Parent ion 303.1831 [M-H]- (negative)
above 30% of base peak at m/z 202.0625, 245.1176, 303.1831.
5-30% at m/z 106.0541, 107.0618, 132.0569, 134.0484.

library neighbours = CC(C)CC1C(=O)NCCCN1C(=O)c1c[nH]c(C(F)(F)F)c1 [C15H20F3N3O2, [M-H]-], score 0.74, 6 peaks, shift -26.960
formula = C16H24N4O2
smiles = CC(C)CC1C(=O)NCCCN1C(=O)c1c[nH]c(C2CC2)n1
instrument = Bruker timsTOF Pro 2
collision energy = stepped 20/40/60 eV
ccs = 177.0
